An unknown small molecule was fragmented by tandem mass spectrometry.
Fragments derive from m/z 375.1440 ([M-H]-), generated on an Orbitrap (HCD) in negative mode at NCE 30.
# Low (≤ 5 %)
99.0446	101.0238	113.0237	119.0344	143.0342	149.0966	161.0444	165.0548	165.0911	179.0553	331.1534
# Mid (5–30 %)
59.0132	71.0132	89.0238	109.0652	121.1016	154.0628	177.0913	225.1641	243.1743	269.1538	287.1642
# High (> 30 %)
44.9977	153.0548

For [M-H]- the neutral molecule weighs 375.1440 + 1.0073 = 376.1513.
Mass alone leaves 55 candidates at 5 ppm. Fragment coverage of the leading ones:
C21H25FO3S +1.1 ppm, 96%
C18H26F2O4S -1.9 ppm, 97%
C11H23F3N6O3S +2.2 ppm, 95%
C20H24O7 -2.5 ppm, 100%
Chosen: C20H24O7. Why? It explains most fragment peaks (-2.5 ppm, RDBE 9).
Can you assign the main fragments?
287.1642 C18H23O3-, loss of C2O4
154.0628 C8H10O3-, loss of C12H13O4
153.0548 C8H9O3-, loss of C12H14O4
109.0652 C7H9O-, loss of C13H14O6
44.9977 CHO2-, loss of C19H22O5
The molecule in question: Demethoxydeacetoxypseudolaric acid b (C20H24O7), SMILES CC(=CC=CC1(C)OC(=O)C23CC=C(C(=O)O)CCC2(O)C1CC3)C(=O)O.
Which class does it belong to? Lipids and lipid-like molecules > Prenol lipids
